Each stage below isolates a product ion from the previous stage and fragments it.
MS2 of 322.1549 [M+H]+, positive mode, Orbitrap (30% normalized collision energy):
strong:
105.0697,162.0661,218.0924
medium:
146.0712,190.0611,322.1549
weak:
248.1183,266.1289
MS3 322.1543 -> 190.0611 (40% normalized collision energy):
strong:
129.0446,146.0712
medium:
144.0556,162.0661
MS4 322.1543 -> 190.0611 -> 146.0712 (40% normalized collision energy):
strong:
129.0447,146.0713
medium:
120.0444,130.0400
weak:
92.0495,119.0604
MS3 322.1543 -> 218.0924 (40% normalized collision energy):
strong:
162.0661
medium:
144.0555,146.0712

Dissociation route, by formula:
C19H20N3O2+ -(C10H12)-> C9H8N3O2+ -(CO2)-> C8H8N3+
C19H20N3O2+ -(C8H8)-> C11H12N3O2+
- Elemental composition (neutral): C19H19N3O2
- Molecular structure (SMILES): CCOC(=O)c1nc(NC(C)c2ccccc2)c2ccccc2n1
